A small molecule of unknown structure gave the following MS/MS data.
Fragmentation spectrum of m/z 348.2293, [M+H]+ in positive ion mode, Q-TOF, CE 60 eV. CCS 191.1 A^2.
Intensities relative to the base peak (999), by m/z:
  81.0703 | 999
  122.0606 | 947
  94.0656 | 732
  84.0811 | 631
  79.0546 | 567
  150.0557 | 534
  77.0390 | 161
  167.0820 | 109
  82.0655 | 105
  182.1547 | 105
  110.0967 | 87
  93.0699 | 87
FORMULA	C19H29N3O3
SMILES	Cc1nc(C2CC2)oc1C(=O)NC1CCN(C2CCCCC2O)CC1
